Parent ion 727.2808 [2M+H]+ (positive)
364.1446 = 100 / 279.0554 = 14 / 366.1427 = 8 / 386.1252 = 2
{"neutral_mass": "363.1365", "formula": "C16H21N5O3S", "instrument": "Bruker timsTOF Pro 2", "collision_energy": "20 eV", "ccs": "265.6"}
